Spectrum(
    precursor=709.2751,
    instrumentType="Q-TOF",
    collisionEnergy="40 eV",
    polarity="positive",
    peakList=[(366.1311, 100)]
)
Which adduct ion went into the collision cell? [2M+Na]+
neutral_monoisotopic_mass: 343.1420
Formula: C19H21NO5
